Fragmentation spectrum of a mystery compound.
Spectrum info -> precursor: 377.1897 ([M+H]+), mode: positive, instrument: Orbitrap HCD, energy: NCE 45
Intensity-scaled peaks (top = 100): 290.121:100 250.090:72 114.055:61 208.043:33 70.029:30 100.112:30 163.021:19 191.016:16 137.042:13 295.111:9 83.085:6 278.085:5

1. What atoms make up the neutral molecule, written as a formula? C20H28N2O3S
2. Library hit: N-CYCLOHEXYL-2-(MORPHOLINE-4-CARBONYL)-4,5,6,7-TETRAHYDRO-1-BENZOTHIOPHENE-5-CARBOXAMIDE
3. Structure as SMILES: O=C(NC1CCCCC1)C1CCc2sc(C(=O)N3CCOCC3)cc2C1
